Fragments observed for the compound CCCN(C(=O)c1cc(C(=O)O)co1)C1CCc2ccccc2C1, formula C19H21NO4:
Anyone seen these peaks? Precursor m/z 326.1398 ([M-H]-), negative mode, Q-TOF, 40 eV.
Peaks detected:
124.076 100 C7H10NO-
129.071 86 C10H9-
152.071 62 C8H10NO2-
242.117 34 C15H16NO2-
157.067 5 C11H9O-
282.153 5 C18H20NO2-
Ion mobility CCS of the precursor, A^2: 208.7
